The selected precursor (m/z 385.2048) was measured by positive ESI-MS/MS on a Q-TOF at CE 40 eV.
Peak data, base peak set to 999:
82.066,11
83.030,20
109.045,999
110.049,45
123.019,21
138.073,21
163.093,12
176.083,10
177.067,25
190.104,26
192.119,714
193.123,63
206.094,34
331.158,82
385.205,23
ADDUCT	[M+H]+
NEUTRAL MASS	384.1962
PRECURSOR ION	C21H26FN4O2+
FRAGMENTS	331.158 C17H20FN4O2+; 206.094 C10H12N3O2+; 192.119 C12H15FN+; 109.045 C7H6F+
DIAGNOSTIC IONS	109.045 = fluorobenzyl
FORMULA	C21H25FN4O2
RDBE	11
GROUPS	amide; tertiary amine; benzene ring; piperidine; aryl fluoride
SMILES	O=C(NC1CCN(Cc2ccccc2F)CC1)c1cnc(OCC2CC2)cn1
